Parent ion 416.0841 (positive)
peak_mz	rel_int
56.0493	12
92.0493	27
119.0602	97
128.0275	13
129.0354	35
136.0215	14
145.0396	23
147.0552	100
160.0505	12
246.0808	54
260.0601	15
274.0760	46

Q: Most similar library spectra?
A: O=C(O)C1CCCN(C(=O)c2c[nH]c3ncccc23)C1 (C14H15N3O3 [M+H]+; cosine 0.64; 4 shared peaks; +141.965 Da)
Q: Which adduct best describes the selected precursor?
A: [M+H]+
Q: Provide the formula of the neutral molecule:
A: C18H17N5O3S2
Q: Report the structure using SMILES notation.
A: c1cc(OC)c(NS(=O)(=O)c2ccccc2)cc1-c1nn2c(CC)nnc2s1
Q: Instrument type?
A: Orbitrap ID-X
Q: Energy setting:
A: 60% (normalized)
